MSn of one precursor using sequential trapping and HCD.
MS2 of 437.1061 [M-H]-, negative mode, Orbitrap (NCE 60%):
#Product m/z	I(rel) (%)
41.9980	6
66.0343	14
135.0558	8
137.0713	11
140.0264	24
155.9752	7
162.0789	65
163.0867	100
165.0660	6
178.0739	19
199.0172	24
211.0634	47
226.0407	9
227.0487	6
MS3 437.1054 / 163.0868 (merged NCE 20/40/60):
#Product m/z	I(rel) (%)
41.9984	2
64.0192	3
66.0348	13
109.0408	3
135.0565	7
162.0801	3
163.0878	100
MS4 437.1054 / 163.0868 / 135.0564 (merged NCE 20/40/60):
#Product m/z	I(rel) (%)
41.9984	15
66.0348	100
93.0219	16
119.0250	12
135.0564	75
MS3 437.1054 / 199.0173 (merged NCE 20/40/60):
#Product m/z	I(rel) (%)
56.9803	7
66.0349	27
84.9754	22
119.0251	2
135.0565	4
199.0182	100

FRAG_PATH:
C19H22ClN4O4S-, minus C10H11ClN2O3S gives C9H11N2O-, minus C2H4 gives C7H7N2O-
- Deduce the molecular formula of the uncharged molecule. C19H23ClN4O4S
- Inferred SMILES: Cc1ccc(Cl)cc1NC(=O)CN(C)S(=O)(=O)c1c[nH]c(C(=O)N2CCCC2)c1
- What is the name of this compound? N-(5-CHLORO-2-METHYLPHENYL)-2-[N-METHYL5-(PYRROLIDINE-1-CARBONYL)-1H-PYRROLE-3-SULFONAMIDO]ACETAMIDE
